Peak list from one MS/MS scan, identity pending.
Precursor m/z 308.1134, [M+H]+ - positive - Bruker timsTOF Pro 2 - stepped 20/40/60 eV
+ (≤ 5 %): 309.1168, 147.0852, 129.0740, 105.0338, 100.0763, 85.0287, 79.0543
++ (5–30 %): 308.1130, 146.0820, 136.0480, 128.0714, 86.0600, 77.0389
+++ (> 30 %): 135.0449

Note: [M+H]+ assumed; M = 308.1134 - 1.0073 = 307.1061 Da.
With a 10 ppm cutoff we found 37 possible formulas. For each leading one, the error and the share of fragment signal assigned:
C15H17NO6 +1.7 ppm, 85%
C13H19F2NO3S +2.5 ppm, 87%
C9H18N5O5P +5.1 ppm, 85%
C13H14FN5O3 -6.3 ppm, 85%
Candidate C15H17NO6 preferred (+1.7 ppm, RDBE 8); candidates such as C13H19F2NO3S achieve the same coverage only with more heteroatom kinds.
Diagnostic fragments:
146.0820 C6H12NO3+, loss of C9H6O3
135.0449 C8H7O2+, loss of C7H11NO4; methylenedioxybenzyl or methoxybenzoyl
128.0714 C6H10NO2+, loss of C9H8O4
86.0600 C4H8NO+, loss of C11H10O5
77.0389 C6H5+, loss of C9H13NO6; phenyl
Note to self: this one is O=C(O)CC1CN(C(=O)Cc2ccc3c(c2)OCO3)CCO1, C15H17NO6.
